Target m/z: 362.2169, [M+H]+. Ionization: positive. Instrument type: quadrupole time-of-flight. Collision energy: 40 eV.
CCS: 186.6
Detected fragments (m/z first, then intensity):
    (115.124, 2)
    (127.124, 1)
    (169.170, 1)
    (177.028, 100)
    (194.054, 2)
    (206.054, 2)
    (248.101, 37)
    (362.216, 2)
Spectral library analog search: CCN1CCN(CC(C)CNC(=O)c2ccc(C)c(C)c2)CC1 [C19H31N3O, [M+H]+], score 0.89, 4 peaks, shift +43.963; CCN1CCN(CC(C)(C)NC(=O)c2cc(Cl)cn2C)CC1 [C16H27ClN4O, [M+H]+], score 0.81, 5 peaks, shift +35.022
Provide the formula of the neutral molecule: C16H26F3N5O
Formula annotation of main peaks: 248.101 C10H13F3N3O+; 177.028 C6H4F3N2O+
SMILES: CCN1CCN(CC(C)CNC(=O)c2cnn(CC(F)(F)F)c2)CC1
State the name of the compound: N-[3-(4-ethylpiperazin-1-yl)-2-methylpropyl]-1-(2,2,2-trifluoroethyl)-1H-pyrazole-4-carboxamide
